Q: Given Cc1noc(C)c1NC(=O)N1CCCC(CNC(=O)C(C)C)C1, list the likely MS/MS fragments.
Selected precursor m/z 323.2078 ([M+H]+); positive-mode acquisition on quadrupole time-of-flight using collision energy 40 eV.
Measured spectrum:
{72.081, 5%} <C4H10N+>; {96.082, 5%} <C6H10N+>; {98.097, 8%} <C6H12N+>; {115.124, 2%} <C6H15N2+>; {141.103, 100%} <C7H13N2O+>; {211.145, 5%} <C11H19N2O2+>.
Collision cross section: 179.8
